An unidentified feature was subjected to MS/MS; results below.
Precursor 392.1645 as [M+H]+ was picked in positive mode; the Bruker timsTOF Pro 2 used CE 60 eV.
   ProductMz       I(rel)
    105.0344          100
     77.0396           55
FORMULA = C19H25N3O4S
SMILES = CC(C)c1cc(CNS(=O)(=O)C2CCCN(C(=O)c3ccccc3)C2)on1
